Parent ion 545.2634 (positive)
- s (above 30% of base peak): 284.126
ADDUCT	[2M+Na]+
FORMULA	C15H19NO3
INSTRUMENT	Bruker timsTOF Pro 2
COLLISION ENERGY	40 eV
CCS	226.2
